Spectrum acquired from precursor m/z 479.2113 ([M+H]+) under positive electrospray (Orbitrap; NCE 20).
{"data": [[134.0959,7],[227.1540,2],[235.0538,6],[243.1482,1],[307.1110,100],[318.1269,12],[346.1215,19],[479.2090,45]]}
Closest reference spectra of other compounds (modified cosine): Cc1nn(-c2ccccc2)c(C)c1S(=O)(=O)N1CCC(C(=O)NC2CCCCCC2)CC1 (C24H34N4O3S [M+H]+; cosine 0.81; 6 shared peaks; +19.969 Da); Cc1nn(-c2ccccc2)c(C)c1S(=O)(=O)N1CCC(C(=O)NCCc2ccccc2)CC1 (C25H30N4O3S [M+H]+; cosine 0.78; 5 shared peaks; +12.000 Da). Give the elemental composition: C26H30N4O3S. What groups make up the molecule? amide, sulfonamide, benzene ring, piperidine, pyrazole. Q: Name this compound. 2-{1-[(3,5-DIMETHYL-1-PHENYL-1H-PYRAZOL-4-YL)SULFONYL]PIPERIDINE-4-CARBONYL}-1,2,3,4-TETRAHYDROISOQUINOLINE. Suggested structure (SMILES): c1(-n2nc(C)c(S(=O)(=O)N3CCC(C(=O)N4CCc5ccccc5C4)CC3)c2C)ccccc1.
